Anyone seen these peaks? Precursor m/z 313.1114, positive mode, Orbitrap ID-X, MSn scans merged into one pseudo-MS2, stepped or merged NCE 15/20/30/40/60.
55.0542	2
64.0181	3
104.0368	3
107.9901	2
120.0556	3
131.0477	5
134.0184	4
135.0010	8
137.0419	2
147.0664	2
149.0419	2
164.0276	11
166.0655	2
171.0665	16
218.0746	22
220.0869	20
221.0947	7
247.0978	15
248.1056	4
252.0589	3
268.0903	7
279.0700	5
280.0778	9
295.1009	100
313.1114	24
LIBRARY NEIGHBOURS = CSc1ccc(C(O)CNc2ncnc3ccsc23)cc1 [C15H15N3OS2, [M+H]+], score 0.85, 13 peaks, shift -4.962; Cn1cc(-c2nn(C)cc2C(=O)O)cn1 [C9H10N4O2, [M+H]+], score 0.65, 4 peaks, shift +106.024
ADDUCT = [M+H]+
CANDIDATE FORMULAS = C14H18FN2O3P (+0.7 ppm), C16H16N4OS (-1.1 ppm), C13H14F2N4O3 (+2.3 ppm); 25 CHNOPSFCl formulas within 5 ppm
FORMULA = C16H16N4OS
NEUTRAL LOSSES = H2O (water) to 295.1009
SMILES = CSc1ccc(C(O)CNc2ncnc3ncccc23)cc1
